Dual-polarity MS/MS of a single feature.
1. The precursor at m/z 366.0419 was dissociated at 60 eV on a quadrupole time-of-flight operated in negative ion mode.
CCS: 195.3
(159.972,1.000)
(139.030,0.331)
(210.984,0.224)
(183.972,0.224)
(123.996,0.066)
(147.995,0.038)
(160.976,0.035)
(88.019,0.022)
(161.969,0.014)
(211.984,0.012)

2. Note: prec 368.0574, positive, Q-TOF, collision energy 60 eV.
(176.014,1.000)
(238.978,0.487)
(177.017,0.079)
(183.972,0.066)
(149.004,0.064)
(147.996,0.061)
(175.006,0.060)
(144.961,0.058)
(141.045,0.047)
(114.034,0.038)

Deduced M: 367.0492 from 366.0419 as [M-H]-; 367.0501 from 368.0574 as [M+H]+.
Q: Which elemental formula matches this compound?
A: C16H15Cl2N3O3
Q: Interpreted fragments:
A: from the [M+H]+ precursor, 238.978 C10H5Cl2N2O+; 175.006 C9H4ClN2+; 144.961 C6H3Cl2+; 141.045 C9H5N2+
Q: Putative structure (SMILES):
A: CC1(C(=O)O)CCN(C(=O)c2ccn(-c3ccc(Cl)c(Cl)c3)n2)C1
